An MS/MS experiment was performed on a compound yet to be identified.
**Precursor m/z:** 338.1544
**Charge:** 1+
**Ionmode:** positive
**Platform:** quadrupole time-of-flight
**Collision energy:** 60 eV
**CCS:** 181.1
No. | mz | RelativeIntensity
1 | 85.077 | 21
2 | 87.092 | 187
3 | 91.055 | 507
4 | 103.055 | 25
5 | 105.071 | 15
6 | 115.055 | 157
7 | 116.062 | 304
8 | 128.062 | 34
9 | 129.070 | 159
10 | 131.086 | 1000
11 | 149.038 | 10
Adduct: [M+H]+
Formula: C16H23N3O3S
Smiles: CNS(=O)(=O)N1CCN(C(=O)Cc2ccc3c(c2)CCC3)CC1
